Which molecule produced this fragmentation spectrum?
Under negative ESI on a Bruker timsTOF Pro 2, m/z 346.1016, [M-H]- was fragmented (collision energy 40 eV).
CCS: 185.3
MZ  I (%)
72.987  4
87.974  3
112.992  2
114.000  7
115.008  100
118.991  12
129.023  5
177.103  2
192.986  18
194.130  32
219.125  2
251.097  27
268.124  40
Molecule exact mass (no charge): 347.1086. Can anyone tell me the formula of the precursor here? C12H20N5O3S2-. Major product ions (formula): 268.124 C11H18N5OS-; 251.097 C11H15N4OS-; 192.986 C3H5N4O2S2-; 129.023 C3H5N4S-; 115.008 C2H3N4S-. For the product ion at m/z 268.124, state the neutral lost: CH2O2S. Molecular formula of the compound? C12H21N5O3S2. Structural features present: amide; primary amine; aniline nitrogen; sulfonamide. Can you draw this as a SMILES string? CS(=O)(=O)Nc1nnc(NC(=O)C2CCCCCCC2N)s1. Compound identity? 2-amino-N-(5-methanesulfonamido-1,3,4-thiadiazol-2-yl)cyclooctane-1-carboxamide.
